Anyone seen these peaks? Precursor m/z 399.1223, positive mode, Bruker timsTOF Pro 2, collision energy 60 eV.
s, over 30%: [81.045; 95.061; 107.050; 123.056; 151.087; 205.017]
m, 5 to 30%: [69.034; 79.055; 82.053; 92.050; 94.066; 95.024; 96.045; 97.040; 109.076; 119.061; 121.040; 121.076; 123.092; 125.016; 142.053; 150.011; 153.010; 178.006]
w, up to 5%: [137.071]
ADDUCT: [M+H]+
FORMULA: C20H19ClN4O3
SMILES: CCn1nccc1C1OCCC1c1nc(-c2cc3cc(Cl)cc(C)c3o2)no1
